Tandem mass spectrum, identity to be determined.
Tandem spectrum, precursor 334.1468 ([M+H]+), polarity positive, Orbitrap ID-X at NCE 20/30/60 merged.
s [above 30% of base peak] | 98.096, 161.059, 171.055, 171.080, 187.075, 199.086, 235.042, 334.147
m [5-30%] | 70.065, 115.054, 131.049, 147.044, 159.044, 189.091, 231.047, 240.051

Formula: C18H23NO3S
Smiles: CCOc1ccc2cc(S(=O)(=O)N3CCCCCC3)ccc2c1
